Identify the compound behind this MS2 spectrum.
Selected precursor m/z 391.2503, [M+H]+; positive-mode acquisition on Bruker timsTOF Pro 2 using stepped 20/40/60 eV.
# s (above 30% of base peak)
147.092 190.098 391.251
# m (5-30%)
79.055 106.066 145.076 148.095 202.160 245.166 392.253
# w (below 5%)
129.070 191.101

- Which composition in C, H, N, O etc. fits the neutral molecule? C24H30N4O
- Molecular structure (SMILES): Cc1ncc2c(n1)CCCC2NC(=O)N1CCC2(CCc3ccccc3C2)CC1
